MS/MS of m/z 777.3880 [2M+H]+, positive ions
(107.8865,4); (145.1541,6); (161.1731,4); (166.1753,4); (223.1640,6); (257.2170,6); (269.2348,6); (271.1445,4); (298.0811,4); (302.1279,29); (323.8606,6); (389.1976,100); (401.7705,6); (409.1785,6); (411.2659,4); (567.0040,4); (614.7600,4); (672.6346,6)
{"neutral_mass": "388.1899", "formula": "C23H24N4O2", "fragments": "389.1976 C23H25N4O2+, 302.1279 C19H16N3O+, 271.1445 C16H19N2O2+", "rdbe": "14", "groups": "tertiary amine; nitrile; benzene ring; morpholine", "smiles": "O1CCN(C(CNc2oc(-c3ccccc3)nc2C#N)c2ccc(C)cc2)CC1", "name": "5-{[2-(4-methylphenyl)-2-(morpholin-4-yl)ethyl]amino}-2-phenyl-1,3-oxazole-4-carbonitrile", "instrument": "Bruker timsTOF Pro 2", "collision_energy": "40 eV", "ccs": "288.6"}
